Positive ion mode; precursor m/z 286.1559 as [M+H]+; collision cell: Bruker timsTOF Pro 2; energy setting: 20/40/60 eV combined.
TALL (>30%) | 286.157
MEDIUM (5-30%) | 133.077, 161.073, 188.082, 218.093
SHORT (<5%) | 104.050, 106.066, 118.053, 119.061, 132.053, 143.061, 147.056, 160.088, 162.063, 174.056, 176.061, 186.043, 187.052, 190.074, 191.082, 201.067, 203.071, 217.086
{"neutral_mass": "285.1477", "precursor_ion": "C16H20N3O2+", "formula": "C16H19N3O2", "rdbe": "9", "smiles": "Cn1[nH]c(C2CCCC2)c(-c2ccc3c(c2)OCO3)c1=N"}
